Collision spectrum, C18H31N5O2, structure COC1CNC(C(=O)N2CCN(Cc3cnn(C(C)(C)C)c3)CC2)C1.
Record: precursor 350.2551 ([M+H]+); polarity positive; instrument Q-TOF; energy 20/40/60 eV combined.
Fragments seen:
81.0459 100 C4H5N2+
137.1083 75 C8H13N2+
212.1402 3 C10H18N3O2+
226.1560 9 C11H20N3O2+
236.1766 2
350.2565 78 C18H32N5O2+
Ion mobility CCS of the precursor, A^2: 184.4
